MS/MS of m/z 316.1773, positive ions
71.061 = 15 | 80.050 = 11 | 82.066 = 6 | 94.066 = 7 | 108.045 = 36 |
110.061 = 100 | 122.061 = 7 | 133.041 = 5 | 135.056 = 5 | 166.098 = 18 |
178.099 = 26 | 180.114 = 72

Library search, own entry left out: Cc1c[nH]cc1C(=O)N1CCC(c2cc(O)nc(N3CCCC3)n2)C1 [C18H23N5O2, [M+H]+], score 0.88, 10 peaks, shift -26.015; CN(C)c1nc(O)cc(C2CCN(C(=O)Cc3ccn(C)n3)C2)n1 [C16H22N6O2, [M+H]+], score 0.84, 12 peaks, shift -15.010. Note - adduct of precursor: [M+H]+. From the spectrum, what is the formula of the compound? C16H21N5O2. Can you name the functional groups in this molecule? amide, pyrrolidine, pyrimidine. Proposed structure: Cc1cc[nH]c1C(=O)N1CCC(c2cc(O)nc(N(C)C)n2)C1. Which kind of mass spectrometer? Bruker timsTOF Pro 2. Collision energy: 60 eV. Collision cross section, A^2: 172.8.
